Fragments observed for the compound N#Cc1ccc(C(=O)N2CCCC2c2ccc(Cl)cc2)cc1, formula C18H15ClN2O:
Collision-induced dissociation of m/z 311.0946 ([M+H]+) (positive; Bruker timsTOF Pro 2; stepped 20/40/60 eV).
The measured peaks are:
Moderate [5-30%]	130.0782 [C10H10+], 129.0704 [C10H9+], 311.0945 [C18H16ClN2O+], 125.0161 [C7H6Cl+], 115.0551 [C9H7+], 128.0626 [C10H8+], 199.0872 [C12H11N2O+]
Intense [>30%]	130.0295 [C8H4NO+], 102.0346 [C7H4N+], 165.0472 [C10H10Cl+]
